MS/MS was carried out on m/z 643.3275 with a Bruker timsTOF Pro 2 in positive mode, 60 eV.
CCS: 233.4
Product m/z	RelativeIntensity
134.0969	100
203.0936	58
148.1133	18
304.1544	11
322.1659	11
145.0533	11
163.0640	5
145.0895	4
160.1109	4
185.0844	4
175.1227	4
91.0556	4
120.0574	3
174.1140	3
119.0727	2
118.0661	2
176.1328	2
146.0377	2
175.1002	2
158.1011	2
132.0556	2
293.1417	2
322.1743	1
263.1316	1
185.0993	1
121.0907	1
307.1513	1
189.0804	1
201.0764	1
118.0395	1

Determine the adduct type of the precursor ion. [2M+H]+. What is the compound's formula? C18H19N5O. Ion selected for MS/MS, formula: C36H39N10O2+. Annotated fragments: 203.0936 C10H11N4O+, 148.1133 C10H14N+, 134.0969 C9H12N+. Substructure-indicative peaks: 91.0556 = benzyl/tropylium. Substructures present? amide, aniline nitrogen, benzene ring, imidazole. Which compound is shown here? 4-{imidazo[1,2-a]pyrazine-8-carbonyl}-1,3-dimethyl-2,3,4,5-tetrahydro-1H-1,4-benzodiazepine. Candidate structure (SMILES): C1C(C)N(C(=O)c2nccn3ccnc23)Cc2ccccc2N1C.
